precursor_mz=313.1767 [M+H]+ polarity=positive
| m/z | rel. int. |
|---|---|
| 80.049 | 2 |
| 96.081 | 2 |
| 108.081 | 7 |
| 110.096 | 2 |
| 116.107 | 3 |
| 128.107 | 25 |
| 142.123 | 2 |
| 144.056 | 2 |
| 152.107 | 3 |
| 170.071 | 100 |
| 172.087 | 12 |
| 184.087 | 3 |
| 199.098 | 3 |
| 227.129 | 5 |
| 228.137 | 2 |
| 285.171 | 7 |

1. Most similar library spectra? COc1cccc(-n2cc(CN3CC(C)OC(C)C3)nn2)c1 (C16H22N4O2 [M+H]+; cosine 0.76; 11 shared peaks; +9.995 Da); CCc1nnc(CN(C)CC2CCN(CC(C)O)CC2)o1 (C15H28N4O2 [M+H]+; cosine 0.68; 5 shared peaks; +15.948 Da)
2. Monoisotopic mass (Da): 312.1699
3. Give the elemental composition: C16H20N6O
4. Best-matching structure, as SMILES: CC1CN(Cc2cn(-c3ccc4nc[nH]c4c3)nn2)CC(C)O1
5. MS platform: Orbitrap ID-X
6. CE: NCE 30%
